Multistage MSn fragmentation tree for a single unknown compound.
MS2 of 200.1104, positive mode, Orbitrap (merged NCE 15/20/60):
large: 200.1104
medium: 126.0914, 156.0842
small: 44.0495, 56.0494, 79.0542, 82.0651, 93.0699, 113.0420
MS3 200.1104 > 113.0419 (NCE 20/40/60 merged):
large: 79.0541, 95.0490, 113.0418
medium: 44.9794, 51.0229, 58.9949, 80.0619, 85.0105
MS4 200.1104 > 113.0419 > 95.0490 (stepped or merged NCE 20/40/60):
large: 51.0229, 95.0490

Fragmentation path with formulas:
C10H18NOS+ -(C4H9NO)-> C6H9S+
- Name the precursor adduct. [M+H]+
- Elemental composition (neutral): C10H17NOS
- Superclass/class: Azaspirodecane derivatives
- Assigned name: Cevimeline
- In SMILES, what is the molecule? CC1OC2(CS1)CN1CCC2CC1
